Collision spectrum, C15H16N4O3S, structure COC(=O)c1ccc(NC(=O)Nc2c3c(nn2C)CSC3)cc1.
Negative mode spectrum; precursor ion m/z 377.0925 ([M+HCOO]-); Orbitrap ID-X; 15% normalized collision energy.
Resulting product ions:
mzs = [331.0873,150.0564,154.0448]
intensities = [100,57,8]
label = ["C15H15N4O3S-","C8H8NO2-","C6H8N3S-"]
